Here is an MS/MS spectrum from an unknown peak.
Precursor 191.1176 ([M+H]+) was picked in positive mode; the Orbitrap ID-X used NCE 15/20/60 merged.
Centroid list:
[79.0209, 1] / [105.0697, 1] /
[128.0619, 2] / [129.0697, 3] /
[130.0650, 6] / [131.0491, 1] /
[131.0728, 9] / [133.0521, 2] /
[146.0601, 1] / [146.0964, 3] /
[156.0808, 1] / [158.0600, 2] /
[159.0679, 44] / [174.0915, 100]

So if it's [M+H]+, the molecule itself is 191.1176 - 1.0073 = 190.1103 Da.
One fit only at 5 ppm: C11H14N2O (error -1.5 ppm, ring plus double bond equivalents 6).
Fragment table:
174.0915 C11H12NO+, loss of ammonia (H3N)
159.0679 C10H9NO+, loss of CH6N
146.0964 C10H12N+, loss of CH3NO
131.0728 C9H9N+, loss of C2H6NO
130.0650 C9H8N+, loss of C2H7NO; indolylmethyl (quinolinium)
Top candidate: 2-Methyl-5-hydroxytryptamine, C11H14N2O, SMILES Cc1[nH]c2ccc(O)cc2c1CCN
What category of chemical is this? Organoheterocyclic compounds > Indoles and derivatives > Tryptamines and derivatives
